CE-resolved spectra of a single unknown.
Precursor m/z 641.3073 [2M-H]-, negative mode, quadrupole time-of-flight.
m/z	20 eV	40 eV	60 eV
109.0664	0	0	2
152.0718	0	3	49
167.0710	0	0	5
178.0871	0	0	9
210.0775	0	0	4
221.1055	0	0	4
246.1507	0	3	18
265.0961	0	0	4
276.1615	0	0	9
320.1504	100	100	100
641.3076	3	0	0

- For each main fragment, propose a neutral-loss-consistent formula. 320.1504 C17H22NO5-, 246.1507 C15H20NO2-, 152.0718 C8H10NO2-
- From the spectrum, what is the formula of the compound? C17H23NO5
- Tentative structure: C1C(NC(=O)c2ccoc2C(C)C)CCOC12CC(C(=O)O)C2
